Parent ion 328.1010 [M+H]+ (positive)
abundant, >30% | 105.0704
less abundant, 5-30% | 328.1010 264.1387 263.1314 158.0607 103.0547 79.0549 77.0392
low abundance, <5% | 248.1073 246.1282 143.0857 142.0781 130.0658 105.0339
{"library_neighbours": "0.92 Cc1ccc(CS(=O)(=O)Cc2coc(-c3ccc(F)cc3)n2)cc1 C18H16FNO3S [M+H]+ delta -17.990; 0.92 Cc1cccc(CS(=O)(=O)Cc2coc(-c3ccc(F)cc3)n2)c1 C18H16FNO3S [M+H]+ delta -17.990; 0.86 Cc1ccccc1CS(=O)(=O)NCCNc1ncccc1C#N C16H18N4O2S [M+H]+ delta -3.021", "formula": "C18H17NO3S", "fragments": "105.0704 C8H9+; 103.0547 C8H7+; 77.0392 C6H5+", "smiles": "O=S(=O)(Cc1coc(-c2ccccc2)n1)Cc1ccccc1C", "instrument": "Bruker timsTOF Pro 2", "collision_energy": "20/40/60 eV combined", "ccs": "170.5"}
